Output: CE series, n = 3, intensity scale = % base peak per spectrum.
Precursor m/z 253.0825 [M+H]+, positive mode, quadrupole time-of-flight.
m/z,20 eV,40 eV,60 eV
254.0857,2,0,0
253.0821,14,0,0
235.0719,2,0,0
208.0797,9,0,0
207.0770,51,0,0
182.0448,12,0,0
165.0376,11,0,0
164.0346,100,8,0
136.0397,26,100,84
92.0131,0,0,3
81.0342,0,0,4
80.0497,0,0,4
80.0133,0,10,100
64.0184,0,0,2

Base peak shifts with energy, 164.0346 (C8H6NO3+) first, then 80.0133 (C4H2NO+) at the top of the ramp.
Fragments: 207.0770 C10H11N2O3+, 164.0346 C8H6NO3+, 136.0397 C7H6NO2+, 80.0133 C4H2NO+
Formula: C11H12N2O5
Smiles: c12ccc(C(=O)NC(C)C(=O)O)nc1OCCO2
